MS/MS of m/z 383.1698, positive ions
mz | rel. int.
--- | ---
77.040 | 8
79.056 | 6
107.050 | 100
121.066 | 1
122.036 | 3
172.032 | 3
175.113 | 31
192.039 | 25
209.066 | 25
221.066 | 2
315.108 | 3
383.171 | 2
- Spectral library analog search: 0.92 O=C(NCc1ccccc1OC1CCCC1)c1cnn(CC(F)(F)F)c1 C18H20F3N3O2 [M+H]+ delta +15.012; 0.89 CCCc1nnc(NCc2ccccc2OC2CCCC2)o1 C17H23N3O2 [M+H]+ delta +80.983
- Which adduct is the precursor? [M+H]+
- Exact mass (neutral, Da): 382.1617
- Formulas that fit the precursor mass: C14H31N4O2PS2 (-0.2 ppm), C18H21F3N4O2 (+2.3 ppm), C16H27FO9 (-3.6 ppm); 96 CHNOPSFCl formulas within 10 ppm
- Write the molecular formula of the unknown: C18H21F3N4O2
- Peak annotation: 315.108 C13H14F3N4O2+; 209.066 C6H8F3N4O+; 192.039 C6H5F3N3O+
- From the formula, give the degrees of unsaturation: 9
- Connectivity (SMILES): O=C(NCc1ccccc1OC1CCCC1)Nc1ccn(CC(F)(F)F)n1
- MS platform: Bruker timsTOF Pro 2
- Which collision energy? stepped 20/40/60 eV
- CCS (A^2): 187.7
